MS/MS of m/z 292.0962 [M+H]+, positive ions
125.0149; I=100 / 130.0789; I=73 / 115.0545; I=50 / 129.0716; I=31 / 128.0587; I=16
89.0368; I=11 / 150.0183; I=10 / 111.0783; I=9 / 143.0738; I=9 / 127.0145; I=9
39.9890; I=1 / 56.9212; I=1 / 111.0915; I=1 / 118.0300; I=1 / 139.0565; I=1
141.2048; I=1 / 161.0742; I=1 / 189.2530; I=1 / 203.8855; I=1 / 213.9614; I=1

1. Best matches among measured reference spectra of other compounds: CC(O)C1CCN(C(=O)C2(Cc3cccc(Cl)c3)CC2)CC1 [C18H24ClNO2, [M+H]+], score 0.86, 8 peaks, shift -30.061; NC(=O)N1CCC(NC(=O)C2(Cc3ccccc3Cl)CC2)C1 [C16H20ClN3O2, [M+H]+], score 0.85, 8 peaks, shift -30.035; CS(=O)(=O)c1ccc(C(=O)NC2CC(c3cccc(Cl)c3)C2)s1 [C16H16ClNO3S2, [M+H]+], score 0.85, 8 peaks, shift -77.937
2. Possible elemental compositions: C13H14ClN5O (+0.8 ppm), C7H18FN3O6S (-3.8 ppm), C11H19ClN3O2P (-4.9 ppm); 41 CHNOPSFCl formulas within 10 ppm
3. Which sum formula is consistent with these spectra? C13H14ClN5O
4. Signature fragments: 125.0149 = chlorobenzyl
5. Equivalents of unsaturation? 9
6. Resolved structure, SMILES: O=C(Cn1cnnn1)N1CC(Cc2ccccc2Cl)C1
7. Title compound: 1-{3-[(2-chlorophenyl)methyl]azetidin-1-yl}-2-(1H-1,2,3,4-tetrazol-1-yl)ethan-1-one
8. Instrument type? Bruker timsTOF Pro 2
9. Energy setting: 40 eV
10. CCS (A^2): 261.6
